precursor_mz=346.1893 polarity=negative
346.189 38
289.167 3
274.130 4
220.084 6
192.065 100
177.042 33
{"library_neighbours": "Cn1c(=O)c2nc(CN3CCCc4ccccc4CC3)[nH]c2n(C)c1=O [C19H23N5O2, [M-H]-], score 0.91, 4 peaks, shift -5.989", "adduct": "[M-H]-", "neutral_mass": "347.1957", "formula": "C17H25N5O3", "fragments": "274.130 C13H16N5O2-; 220.084 C9H10N5O2-; 177.042 C7H5N4O2-", "smiles": "Cn1c(=O)c2nc(CN3CCCC(OCC4CC4)C3)[nH]c2n(C)c1=O", "instrument": "Bruker timsTOF Pro 2", "collision_energy": "40 eV", "ccs": "187.0"}
